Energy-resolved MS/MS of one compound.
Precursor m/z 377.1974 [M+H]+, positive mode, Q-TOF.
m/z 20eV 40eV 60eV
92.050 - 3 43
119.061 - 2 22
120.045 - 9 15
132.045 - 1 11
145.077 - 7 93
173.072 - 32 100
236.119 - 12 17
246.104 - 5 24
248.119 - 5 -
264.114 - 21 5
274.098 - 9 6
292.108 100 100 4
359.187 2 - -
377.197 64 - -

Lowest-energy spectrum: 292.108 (C17H14N3O2+) on top. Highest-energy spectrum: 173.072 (C10H9N2O+) on top.
formula: C22H24N4O2
smiles: Cc1cccn2c(=O)cc(CNc3ccccc3C(=O)N3CCCCC3)nc12
